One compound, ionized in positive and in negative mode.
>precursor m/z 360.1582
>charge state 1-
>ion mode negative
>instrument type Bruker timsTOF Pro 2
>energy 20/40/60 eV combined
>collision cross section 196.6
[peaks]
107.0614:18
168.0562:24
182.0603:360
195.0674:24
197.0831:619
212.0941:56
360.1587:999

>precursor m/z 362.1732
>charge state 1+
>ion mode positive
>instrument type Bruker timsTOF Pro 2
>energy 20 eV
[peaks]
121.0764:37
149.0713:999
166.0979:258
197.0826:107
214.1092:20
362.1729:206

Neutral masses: 361.1655 from 360.1582 as [M-H]-; 361.1659 from 362.1732 as [M+H]+.
Q: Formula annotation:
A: C19H19N7O
Q: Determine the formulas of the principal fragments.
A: from the [M-H]- precursor, 212.0941 C11H10N5-; 197.0831 C11H9N4-
Q: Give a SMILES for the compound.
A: c1ccccc1-c1nn(C)c2[nH]nc(NC(=O)CCc3ccnc(C)n3)c12
